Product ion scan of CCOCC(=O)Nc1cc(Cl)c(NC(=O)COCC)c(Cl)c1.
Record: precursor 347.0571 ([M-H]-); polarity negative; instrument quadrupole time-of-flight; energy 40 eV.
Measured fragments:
179.0020:100[C8H4ClN2O-] 200.9627:42[C7H3Cl2N2O-] 205.9892:28[C9H3ClN2O2-] 206.9970:89[C9H4ClN2O2-] 225.0431:40[C10H10ClN2O2-] 261.0201:7[C10H11Cl2N2O2-] 266.0468:14[C12H11ClN2O3-]
Collision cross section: 182.9
